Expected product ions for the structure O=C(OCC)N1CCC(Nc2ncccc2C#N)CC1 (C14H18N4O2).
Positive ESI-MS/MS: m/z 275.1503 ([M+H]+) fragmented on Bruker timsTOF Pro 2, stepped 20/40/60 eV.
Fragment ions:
-----
• 67.0542 (I=4)
• 82.0652 (I=5)
• 84.0810 (I=100)
• 103.0295 (I=5)
• 110.0609 (I=4)
• 112.1123 (I=25)
• 120.0561 (I=14)
• 128.0713 (I=95)
• 156.1026 (I=61)
• 158.0720 (I=4)
• 229.1091 (I=28)
• 275.1496 (I=5)
-----
Collision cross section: 165.4
